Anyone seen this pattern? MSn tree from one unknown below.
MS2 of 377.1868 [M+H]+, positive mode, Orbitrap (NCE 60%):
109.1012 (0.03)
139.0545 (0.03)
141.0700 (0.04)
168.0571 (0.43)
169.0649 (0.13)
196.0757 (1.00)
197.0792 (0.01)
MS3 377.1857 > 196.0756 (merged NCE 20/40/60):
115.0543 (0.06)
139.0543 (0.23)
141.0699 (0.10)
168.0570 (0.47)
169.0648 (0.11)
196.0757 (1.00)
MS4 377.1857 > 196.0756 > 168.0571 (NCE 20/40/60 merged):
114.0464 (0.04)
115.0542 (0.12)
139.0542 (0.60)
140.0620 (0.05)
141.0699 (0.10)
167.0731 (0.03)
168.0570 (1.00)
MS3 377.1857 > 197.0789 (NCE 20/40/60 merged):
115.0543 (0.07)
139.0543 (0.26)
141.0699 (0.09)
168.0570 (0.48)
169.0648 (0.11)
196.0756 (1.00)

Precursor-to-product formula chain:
C23H25N2O3+ -(C10H15NO2)-> C13H10NO+ -(CH2N)-> C12H8O+
1. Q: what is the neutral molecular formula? C23H24N2O3
2. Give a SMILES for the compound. CC12CCC(C(=O)N(CNc3ccc4c(c3)oc3ccccc34)C1=O)C2(C)C
